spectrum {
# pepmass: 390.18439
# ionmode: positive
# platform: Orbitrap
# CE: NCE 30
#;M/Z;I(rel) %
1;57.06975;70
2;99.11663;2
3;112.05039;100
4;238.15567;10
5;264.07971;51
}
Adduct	[M+H]+
Formula	C17H25F2N3O5
Diagnostic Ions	57.06975 = butyl cation
Rdbe	6
Smiles	OC1C(CO)OC(n2ccc(NC(=O)C(CCC)CCC)nc2=O)C1(F)F
